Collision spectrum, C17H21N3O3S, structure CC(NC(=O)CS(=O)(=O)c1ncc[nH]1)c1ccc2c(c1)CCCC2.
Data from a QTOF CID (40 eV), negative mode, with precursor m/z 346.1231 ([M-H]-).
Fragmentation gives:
s above 30% of base peak: [145.007 [C4H5N2O2S-], 129.984 [C3H2N2O2S-]]
m 5-30%: [170.987 [C5H3N2O3S-], 123.020, 82.017]
w below 5%: [91.030, 79.031, 66.023 [C3H2N2-]]
